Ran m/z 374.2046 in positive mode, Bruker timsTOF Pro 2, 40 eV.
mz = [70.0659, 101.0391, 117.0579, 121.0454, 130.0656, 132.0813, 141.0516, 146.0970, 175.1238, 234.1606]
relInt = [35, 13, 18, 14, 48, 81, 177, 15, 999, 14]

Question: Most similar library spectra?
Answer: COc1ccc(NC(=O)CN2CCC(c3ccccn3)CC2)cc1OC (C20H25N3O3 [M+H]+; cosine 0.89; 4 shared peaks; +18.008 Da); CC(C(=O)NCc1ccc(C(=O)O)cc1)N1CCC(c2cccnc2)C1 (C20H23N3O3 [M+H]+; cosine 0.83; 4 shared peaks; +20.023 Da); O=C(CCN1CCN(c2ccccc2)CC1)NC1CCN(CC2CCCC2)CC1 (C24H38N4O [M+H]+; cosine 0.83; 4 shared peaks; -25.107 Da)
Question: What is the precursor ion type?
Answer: [M+H]+
Question: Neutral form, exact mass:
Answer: 373.1966
Question: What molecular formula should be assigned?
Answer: C21H25F2N3O
Question: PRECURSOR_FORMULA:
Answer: C21H26F2N3O+
Question: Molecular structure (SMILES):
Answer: CC(c1ccc(F)c(F)c1)N(C)C(=O)CN1CCC(c2ccncc2)CC1
